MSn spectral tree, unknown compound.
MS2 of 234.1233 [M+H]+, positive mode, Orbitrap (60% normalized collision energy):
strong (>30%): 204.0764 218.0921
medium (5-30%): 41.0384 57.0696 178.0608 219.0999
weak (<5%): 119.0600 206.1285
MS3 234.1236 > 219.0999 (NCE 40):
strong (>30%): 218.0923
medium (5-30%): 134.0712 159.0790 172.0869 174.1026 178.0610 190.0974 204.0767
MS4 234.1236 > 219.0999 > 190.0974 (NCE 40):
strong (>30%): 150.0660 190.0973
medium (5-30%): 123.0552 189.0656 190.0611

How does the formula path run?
C12H16N3O2+ -(CH3)-> C11H13N3O2+ -(CHO)-> C10H12N3O+
Formula	C12H15N3O2
Smiles	Cn1nc(C(C)(C)C)c2cc(C(=O)O)cnc21
